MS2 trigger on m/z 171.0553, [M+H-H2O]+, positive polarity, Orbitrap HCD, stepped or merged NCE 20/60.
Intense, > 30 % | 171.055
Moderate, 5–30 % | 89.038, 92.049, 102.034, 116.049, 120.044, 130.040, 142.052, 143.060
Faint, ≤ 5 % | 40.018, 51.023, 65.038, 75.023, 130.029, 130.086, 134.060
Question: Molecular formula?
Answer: C10H8N2O2
Question: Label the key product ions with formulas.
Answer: 143.060 C9H7N2+; 142.052 C9H6N2+; 89.038 C7H5+; 75.023 C6H3+
Question: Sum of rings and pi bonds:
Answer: 8
Question: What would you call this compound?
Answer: 2-(1H-imidazol-2-yl)benzoic acid
Question: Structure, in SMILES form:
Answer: O=C(O)c1ccccc1-c1ncc[nH]1
